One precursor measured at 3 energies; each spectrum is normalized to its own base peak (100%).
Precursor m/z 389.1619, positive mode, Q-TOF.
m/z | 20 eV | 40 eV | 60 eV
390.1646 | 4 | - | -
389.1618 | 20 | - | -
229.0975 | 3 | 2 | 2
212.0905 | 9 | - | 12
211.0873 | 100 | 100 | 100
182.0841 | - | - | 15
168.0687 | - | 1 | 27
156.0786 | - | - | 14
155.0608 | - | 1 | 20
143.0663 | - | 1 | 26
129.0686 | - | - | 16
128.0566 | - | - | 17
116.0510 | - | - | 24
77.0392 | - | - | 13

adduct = [M+H]+
fragments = 211.0873 C13H11N2O+, 182.0841 C12H10N2+, 168.0687 C11H8N2+, 155.0608 C10H7N2+, 116.0510 C8H6N+, 77.0392 C6H5+
formula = C22H20N4O3
smiles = NC(=O)C1CN(C(=O)c2cc(C3CC3)nn2-c2ccccc2)c2ccccc2O1
